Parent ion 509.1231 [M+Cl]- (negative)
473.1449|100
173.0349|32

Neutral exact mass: 474.1537
Q: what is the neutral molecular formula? C23H24F2N4O3S
What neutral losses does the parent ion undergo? ClH (hydrogen chloride) to 473.1449
Any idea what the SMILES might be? Cc1nn(-c2ccc(F)cc2)c(C)c1S(=O)(=O)N1CCC(C(=O)Nc2ccccc2F)CC1
MS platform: Orbitrap ID-X
CE: NCE 20
